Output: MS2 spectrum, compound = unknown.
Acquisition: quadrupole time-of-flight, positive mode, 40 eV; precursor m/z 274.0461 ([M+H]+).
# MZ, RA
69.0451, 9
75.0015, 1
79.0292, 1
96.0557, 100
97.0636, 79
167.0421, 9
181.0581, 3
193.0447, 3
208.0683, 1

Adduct [M+H]+ -> M = 274.0461 - 1.0073 = 273.0388 Da
Accurate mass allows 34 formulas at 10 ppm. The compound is C10H9F2N3O2S (+1.7 ppm, 7 rings plus double bonds).
Fragment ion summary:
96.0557 C4H6N3+, loss of C6H4F2O2S
69.0451 C3H5N2+, loss of C7H5F2NO2S
Match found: C10H9F2N3O2S / Cn1ccc(NS(=O)(=O)c2ccc(F)cc2F)n1
